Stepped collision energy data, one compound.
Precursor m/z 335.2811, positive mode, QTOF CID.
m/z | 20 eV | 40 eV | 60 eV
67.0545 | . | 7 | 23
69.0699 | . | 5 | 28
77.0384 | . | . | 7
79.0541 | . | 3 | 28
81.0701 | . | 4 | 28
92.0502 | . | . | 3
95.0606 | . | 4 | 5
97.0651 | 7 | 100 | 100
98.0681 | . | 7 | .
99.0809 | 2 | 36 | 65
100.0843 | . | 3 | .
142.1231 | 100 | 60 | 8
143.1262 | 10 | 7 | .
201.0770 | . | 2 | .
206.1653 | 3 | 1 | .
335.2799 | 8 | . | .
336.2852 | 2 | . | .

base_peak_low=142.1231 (C8H16NO+); base_peak_high=97.0651 (C6H9O+)
ADDUCT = [M+H]+
FORMULA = C19H34N4O
SMILES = CCN1CCCC(CN(C)CC2CCOCC2)C1c1cnn(C)c1
